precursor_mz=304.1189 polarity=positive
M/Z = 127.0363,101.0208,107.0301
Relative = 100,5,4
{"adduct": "[M+H]+", "candidate_formulas": "C13H18FNO6 (-0.6 ppm), C14H19F2NO2S (+3.9 ppm), C8H21N3O7S (+5.3 ppm), C11H15F2N5O3 (-8.8 ppm); 35 CHNOPSFCl formulas within 10 ppm", "formula": "C14H19F2NO2S", "rdbe": "5", "groups": "sulfone, secondary amine, benzene ring, aryl fluoride", "smiles": "CCC(NCC1CCCS1(=O)=O)c1ccc(F)cc1F", "instrument": "Bruker timsTOF Pro 2", "collision_energy": "60 eV", "ccs": "165.9"}
